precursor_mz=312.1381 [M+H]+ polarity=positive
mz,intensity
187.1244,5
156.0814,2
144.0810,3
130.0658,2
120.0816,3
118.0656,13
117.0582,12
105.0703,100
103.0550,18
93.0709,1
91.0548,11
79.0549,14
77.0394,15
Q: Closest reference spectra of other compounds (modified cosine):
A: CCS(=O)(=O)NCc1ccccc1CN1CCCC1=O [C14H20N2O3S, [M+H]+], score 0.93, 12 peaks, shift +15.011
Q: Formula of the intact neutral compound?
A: C14H21N3O3S
Q: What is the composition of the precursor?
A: C14H22N3O3S+
Q: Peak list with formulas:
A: 118.0656 C8H8N+, 105.0703 C8H9+, 103.0550 C8H7+, 79.0549 C6H7+, 77.0394 C6H5+
Q: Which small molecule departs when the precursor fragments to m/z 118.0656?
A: C6H14N2O3S
Q: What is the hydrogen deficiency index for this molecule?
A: 6
Q: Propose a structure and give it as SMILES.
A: CN(C)S(=O)(=O)NCc1ccccc1CN1CCCC1=O
Q: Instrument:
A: Bruker timsTOF Pro 2
Q: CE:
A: 60 eV
Q: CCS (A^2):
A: 165.9
